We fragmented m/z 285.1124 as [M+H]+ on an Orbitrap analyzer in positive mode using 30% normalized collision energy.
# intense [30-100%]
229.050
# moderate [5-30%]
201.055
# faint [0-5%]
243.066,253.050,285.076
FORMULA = C17H16O4
SMILES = O=c1ccc2c(OC)c3ccoc3c(CC=C(C)C)c2o1
NAME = Swietenocoumarin B
